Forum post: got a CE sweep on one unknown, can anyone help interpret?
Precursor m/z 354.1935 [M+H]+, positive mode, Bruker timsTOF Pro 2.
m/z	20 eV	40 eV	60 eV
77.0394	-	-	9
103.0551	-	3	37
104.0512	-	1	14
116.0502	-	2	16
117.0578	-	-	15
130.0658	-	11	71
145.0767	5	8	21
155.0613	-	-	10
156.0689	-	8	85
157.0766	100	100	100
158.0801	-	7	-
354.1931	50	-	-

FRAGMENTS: 157.0766 C10H9N2+, 156.0689 C10H8N2+, 155.0613 C10H7N2+, 145.0767 C9H9N2+
FORMULA: C19H23N5O2
NAME: (3S,4S)-4-[(1-ethyl-1H-pyrazol-4-yl)oxy]-N-[(1-phenyl-1H-imidazol-2-yl)methyl]oxolan-3-amine
SMILES: CCn1cc(OC2COCC2NCc2nccn2-c2ccccc2)cn1
